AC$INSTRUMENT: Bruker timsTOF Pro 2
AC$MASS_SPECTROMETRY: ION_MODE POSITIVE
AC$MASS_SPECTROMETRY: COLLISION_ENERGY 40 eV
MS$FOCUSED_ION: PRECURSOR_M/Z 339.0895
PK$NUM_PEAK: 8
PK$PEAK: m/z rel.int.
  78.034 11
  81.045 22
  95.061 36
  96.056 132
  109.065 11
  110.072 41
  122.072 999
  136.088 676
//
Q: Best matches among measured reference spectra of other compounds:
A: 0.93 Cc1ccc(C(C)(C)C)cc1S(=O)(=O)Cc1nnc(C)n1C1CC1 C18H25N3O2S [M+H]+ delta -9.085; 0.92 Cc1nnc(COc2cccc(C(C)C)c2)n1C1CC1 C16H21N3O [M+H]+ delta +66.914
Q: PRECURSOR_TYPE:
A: [M+H]+
Q: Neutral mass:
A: 338.0813
Q: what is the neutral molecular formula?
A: C15H13F3N4S
Q: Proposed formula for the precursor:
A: C15H14F3N4S+
Q: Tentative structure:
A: Cc1nnc(CSc2ccc(C#N)c(C(F)(F)F)c2)n1C1CC1
